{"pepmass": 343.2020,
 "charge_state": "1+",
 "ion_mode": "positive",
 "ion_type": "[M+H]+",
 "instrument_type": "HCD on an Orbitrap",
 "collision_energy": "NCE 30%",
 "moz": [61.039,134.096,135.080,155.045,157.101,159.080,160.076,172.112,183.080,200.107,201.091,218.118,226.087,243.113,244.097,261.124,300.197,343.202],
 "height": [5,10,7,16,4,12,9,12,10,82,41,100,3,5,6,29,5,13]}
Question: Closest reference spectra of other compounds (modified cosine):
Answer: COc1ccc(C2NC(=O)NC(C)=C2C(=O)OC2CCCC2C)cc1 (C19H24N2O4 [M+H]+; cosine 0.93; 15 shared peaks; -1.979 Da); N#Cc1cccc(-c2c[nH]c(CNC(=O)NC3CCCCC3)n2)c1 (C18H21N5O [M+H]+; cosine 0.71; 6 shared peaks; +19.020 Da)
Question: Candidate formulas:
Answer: C20H26N2O3 (+1.1 ppm), C10H24F2N8O3 (+2.3 ppm), C15H27ClN6O (+3.6 ppm), C10H27FN8O2S (-4.2 ppm); 20 CHNOPSFCl formulas within 5 ppm
Question: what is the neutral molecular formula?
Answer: C20H26N2O3
Question: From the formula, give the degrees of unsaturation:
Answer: 9
Question: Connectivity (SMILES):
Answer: CCc1ccc(C2NC(=O)NC(C)=C2C(=O)OC2CCCCC2)cc1
